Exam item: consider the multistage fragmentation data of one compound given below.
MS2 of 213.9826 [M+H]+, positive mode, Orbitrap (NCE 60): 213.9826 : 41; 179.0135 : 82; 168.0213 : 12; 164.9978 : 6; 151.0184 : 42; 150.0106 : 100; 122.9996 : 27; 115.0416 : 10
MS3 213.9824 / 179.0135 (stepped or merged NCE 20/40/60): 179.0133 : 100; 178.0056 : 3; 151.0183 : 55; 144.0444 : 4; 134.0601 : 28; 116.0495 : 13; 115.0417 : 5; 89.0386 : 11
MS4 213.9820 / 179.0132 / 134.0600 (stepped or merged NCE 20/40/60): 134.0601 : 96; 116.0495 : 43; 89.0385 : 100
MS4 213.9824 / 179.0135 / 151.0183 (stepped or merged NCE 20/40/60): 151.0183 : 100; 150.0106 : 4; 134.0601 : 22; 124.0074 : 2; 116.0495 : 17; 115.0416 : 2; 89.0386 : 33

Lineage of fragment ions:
C9H6Cl2NO+, minus Cl gives C9H6ClNO+, minus CO gives C8H6ClN+
Which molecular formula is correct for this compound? C9H5Cl2NO. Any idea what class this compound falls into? Quinolines and derivatives / Haloquinolines. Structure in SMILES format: Oc1c(Cl)cc(Cl)c2cccnc12. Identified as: chloroxine.
